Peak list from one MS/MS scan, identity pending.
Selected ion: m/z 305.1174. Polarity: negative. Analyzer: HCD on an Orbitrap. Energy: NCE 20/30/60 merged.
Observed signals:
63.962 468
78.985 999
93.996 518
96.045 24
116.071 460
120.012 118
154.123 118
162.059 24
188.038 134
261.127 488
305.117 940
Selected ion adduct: [M-H]-. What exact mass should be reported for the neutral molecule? 306.1249. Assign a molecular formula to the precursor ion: C12H21N2O5S-. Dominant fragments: 261.127 C11H21N2O3S-, 93.996 CH4NO2S-, 78.985 CH3O2S-. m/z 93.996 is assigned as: CH4NO2S-. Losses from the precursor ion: CO2 (carbon dioxide) to 261.127. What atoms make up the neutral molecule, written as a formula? C12H22N2O5S. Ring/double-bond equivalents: 3. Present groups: carboxylic acid; amide; sulfonamide; piperidine. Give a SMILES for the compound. CCCN(CC(=O)O)C(=O)C1CCN(S(C)(=O)=O)CC1.
